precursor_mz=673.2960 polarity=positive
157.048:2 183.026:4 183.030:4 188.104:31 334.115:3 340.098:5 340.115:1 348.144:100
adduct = [2M+Na]+
formula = C17H19N5O2
fragments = 188.104 C10H15NNaO+; 183.030 C9H3N4O+
groups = alcohol, urea, benzene ring, pyridine
smiles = O=C(Nc1nc2ccccn2n1)NC(CCCO)c1ccccc1
name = 1-(4-hydroxy-1-phenylbutyl)-3-{[1,2,4]triazolo[1,5-a]pyridin-2-yl}urea
instrument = Bruker timsTOF Pro 2
collision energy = 20/40/60 eV combined
ccs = 264.1
